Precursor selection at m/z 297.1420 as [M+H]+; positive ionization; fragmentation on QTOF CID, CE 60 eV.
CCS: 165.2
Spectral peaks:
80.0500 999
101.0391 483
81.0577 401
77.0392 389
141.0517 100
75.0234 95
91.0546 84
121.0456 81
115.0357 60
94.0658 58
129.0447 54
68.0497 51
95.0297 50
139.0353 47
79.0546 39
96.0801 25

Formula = C15H18F2N2O2
Smiles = C1CC1C1(O)CN(C(=O)NCCc2cccc(F)c2F)C1
Name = 3-cyclopropyl-N-[2-(2,3-difluorophenyl)ethyl]-3-hydroxyazetidine-1-carboxamide
